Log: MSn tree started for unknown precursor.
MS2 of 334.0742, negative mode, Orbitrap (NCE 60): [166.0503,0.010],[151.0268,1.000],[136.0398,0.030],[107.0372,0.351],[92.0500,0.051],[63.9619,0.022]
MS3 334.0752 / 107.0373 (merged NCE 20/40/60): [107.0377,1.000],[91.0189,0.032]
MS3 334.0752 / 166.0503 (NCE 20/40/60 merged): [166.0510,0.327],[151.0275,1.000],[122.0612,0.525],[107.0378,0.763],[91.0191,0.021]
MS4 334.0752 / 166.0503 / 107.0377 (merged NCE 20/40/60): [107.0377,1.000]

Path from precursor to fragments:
C16H16NO5S-, minus C10H11O4S gives C6H5NO-
C16H16NO5S-, minus C8H8O2S gives C8H8NO3-, minus C2H3O2 gives C6H5NO-
adduct: [M-H]-
formula: C16H17NO5S
smiles: COc1ccc(C(=O)O)cc1NS(=O)(=O)CCc1ccccc1
